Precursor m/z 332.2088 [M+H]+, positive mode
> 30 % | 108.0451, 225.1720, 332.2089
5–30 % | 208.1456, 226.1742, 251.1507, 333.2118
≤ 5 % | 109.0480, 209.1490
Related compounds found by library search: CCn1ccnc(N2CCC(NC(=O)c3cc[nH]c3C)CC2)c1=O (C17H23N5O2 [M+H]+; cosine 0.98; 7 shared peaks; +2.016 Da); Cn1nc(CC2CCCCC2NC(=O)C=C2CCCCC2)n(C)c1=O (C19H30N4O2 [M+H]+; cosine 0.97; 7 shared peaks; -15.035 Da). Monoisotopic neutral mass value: 331.2008. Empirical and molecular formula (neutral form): C17H25N5O2. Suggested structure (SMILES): Cc1c[nH]cc1C(=O)NC1CCCCC1Cc1nn(C)c(=O)n1C. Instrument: Bruker timsTOF Pro 2. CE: 20 eV. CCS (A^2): 182.0.
